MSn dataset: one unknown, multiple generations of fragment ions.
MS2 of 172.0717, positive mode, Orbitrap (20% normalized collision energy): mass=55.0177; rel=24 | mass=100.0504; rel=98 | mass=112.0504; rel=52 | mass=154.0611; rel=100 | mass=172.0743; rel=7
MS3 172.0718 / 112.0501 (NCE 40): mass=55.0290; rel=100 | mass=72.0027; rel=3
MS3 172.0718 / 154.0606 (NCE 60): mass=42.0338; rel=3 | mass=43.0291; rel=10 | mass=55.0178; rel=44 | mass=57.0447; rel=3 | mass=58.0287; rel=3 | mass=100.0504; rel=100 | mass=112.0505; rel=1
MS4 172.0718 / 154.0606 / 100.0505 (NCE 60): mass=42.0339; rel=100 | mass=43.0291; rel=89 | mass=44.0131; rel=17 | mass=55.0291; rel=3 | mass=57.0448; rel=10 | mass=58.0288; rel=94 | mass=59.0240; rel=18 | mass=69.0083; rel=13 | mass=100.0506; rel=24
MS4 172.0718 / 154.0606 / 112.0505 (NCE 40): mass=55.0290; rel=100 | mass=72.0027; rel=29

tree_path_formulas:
C6H10N3O3+, minus C2H4O2 gives C4H6N3O+
C6H10N3O3+, minus H2O gives C6H8N3O2+, minus C3H2O gives C3H6N3O+
C6H10N3O3+, minus H2O gives C6H8N3O2+, minus C2H2O gives C4H6N3O+
{"adduct": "[M+H]+", "formula": "C6H9N3O3", "smiles": "Cn1cnn(CCC(=O)O)c1=O"}
